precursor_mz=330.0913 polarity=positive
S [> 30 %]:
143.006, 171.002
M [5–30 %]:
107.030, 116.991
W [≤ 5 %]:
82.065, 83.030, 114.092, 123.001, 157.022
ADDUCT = [M+H]+
CANDIDATE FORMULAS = C24H11NO (-0.1 ppm), C7H15F4N3O7 (-1.8 ppm), C15H17ClFNO4 (+3.1 ppm), C17H8FN7 (+4.6 ppm), C10H18Cl2FN5O2 (+5.7 ppm); 70 CHNOPSFCl formulas within 10 ppm
FORMULA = C15H17ClFNO4
FRAGMENTS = 171.002 C8H5ClFO+; 143.006 C7H5ClF+; 107.030 C7H4F+
SMILES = N1(C(=O)c2ccc(C)c(Cl)c2F)CCCC1(COC)C(=O)O
NAME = 1-(3-chloro-2-fluoro-4-methylbenzoyl)-2-(methoxymethyl)pyrrolidine-2-carboxylic acid
INSTRUMENT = Bruker timsTOF Pro 2
COLLISION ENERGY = 60 eV
CCS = 169.3
